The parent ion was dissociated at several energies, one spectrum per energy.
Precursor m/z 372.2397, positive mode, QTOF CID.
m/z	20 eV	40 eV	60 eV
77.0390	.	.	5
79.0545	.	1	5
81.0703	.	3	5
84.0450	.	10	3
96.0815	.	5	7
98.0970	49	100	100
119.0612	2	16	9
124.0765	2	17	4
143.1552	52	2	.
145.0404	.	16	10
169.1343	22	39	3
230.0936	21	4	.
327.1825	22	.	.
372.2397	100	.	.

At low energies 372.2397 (C20H30N5O2+) dominates the spectrum; 98.0970 (C6H12N+) does so at high energies.
PRECURSOR_TYPE: [M+H]+. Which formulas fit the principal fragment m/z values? 327.1825 C18H23N4O2+, 230.0936 C12H12N3O2+, 169.1343 C9H17N2O+, 145.0404 C8H5N2O+, 143.1552 C8H19N2+, 124.0765 C7H10NO+, 119.0612 C7H7N2+, 98.0970 C6H12N+. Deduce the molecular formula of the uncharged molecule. C20H29N5O2. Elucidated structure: CC(CNC(=O)N1CCC(CN(C)C)CC1)c1nc(-c2ccccc2)no1.
